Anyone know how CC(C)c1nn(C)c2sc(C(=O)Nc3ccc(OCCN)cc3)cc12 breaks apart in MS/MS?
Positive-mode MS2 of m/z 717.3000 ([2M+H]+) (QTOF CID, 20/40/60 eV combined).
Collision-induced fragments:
strong (>30%): 359.1538
medium (5-30%): 316.1116 207.0591
weak (<5%): 181.0797
CCS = 273.8
